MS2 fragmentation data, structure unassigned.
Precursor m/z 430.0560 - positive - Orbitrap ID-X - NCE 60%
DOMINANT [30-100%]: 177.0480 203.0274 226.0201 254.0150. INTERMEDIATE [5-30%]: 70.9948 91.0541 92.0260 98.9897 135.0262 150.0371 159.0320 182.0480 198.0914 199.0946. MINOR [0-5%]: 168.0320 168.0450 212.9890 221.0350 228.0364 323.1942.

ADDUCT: [M+H]+
NEUTRAL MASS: 429.0485
PRECURSOR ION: C19H17ClN5OS2+
FORMULA: C19H16ClN5OS2
RDBE: 14
GROUPS: amide, benzene ring, pyrazole, thiazole, aryl chloride
NAME: 2-[2-(4-chloro-3,5-dimethyl-1H-pyrazol-1-yl)-1,3-thiazol-4-yl]-N-(4-phenyl-1,3-thiazol-2-yl)acetamide
SMILES: c1sc(NC(=O)Cc2csc(-n3nc(C)c(Cl)c3C)n2)nc1-c1ccccc1
